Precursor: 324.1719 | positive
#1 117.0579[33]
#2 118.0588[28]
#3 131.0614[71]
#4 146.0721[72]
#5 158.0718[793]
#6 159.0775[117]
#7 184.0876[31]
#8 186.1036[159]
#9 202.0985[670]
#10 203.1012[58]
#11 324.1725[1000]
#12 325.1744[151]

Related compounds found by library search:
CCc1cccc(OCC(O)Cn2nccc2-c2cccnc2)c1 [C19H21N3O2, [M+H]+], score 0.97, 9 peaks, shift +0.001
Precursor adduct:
[M+H]+
Which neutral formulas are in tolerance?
C18H26ClNO2 (-1.8 ppm), C19H21N3O2 (+3.9 ppm), C24H21N (-8.6 ppm), C9H25N9S2 (-8.7 ppm); 26 CHNOPSFCl formulas within 10 ppm
What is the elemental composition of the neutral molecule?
C19H21N3O2
Please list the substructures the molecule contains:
alcohol, benzene ring, pyridine, pyrazole
Annotation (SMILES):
Cc1cc(C)cc(OCC(O)Cn2nccc2-c2cccnc2)c1
Identify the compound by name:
1-(3,5-dimethylphenoxy)-3-[5-(pyridin-3-yl)-1H-pyrazol-1-yl]propan-2-ol
Which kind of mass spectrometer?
Bruker timsTOF Pro 2
Which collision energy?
stepped 20/40/60 eV
